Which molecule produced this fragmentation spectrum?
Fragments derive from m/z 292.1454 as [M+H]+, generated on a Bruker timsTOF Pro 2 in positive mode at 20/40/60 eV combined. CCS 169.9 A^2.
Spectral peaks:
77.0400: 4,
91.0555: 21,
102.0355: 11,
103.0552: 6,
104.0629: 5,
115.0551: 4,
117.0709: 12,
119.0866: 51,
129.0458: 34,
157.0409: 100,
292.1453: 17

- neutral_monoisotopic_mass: 291.1372
- Which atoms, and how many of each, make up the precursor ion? C18H18N3O+
- List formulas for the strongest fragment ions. 157.0409 C9H5N2O+, 129.0458 C8H5N2+, 119.0866 C9H11+
- Formula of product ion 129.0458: C8H5N2+
- What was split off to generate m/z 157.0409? C9H13N
- Substructure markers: 91.0555 = benzyl/tropylium, 77.0400 = phenyl
- Formula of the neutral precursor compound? C18H17N3O
- Calc. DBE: 12
- Groups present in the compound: amide; benzene ring
- Output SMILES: Cc1ccc(CCNC(=O)c2ccc3nccnc3c2)cc1
- Identify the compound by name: N-[2-(4-methylphenyl)ethyl]quinoxaline-6-carboxamide
